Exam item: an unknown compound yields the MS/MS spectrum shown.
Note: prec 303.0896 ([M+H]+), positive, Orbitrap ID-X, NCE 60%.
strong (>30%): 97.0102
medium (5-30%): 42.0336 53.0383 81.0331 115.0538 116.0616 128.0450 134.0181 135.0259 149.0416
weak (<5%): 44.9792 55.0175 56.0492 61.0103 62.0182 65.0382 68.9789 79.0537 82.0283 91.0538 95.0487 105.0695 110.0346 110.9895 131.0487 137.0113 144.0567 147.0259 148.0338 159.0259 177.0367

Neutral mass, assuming [M+H]+: 303.0896 - 1.0073 = 302.0823 Da.
Got 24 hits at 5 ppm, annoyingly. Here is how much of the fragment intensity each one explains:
C13H18O6S -0.3 ppm, 90%
C14H19FO2S2 +4.2 ppm, 90%
C14H14N4O2S -4.7 ppm, 100%
A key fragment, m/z 110.0346, matches C4H4N3O+ derived from C14H14N4O2S and has no counterpart in C13H18O6S.
Most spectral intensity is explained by C14H14N4O2S; it sits at -4.7 ppm with RDBE 10.
Product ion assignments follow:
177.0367 C10H9OS+, loss of C4H6N4O
97.0102 C5H5S+, loss of C9H10N4O2
81.0331 C5H5O+, loss of C9H10N4OS
53.0383 C4H5+, loss of C10H10N4O2S
These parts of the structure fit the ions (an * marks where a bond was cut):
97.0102 *Cc1cccs1
81.0331 *Cc1ccoc1
Assigned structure Cn1cc(C(=O)N(Cc2ccoc2)Cc2cccs2)nn1; molecular formula C14H14N4O2S.
